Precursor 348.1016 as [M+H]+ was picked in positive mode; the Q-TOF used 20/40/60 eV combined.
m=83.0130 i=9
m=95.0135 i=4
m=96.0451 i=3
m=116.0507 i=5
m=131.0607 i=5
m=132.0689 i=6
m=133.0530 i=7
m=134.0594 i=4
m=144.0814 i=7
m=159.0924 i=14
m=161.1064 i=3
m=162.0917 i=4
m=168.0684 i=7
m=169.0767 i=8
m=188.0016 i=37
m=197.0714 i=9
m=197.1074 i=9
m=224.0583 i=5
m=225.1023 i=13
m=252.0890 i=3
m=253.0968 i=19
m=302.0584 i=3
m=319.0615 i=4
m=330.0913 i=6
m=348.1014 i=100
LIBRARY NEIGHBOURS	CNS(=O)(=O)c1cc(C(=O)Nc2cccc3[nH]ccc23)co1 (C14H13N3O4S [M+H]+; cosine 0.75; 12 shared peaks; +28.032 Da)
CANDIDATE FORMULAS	C16H17N3O4S (+1.0 ppm), C9H23ClN5O3PS (-1.3 ppm), C10H19F2N3O6S (-5.6 ppm); 85 CHNOPSFCl formulas within 10 ppm
FORMULA	C16H17N3O4S
RDBE	10
GROUPS	amide; sulfonamide; benzene ring; indole; furan
SMILES	N(C)S(=O)(=O)c1cc(C(=O)Nc2ccc3ccn(CC)c3c2)co1
